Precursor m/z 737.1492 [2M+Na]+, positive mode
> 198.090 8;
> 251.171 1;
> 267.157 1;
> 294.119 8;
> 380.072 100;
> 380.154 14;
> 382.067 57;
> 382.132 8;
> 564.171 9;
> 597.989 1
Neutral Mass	357.0802
Formula	C16H20ClNO4S
Groups	carboxylic acid; sulfonamide; benzene ring; pyrrolidine; aryl chloride
Smiles	O=C(O)C1CC2CCCCC2N1S(=O)(=O)Cc1ccccc1Cl
Name	1-[(2-chlorophenyl)methanesulfonyl]-octahydro-1H-indole-2-carboxylic acid
Instrument	Bruker timsTOF Pro 2
Collision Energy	40 eV
Ccs	250.5
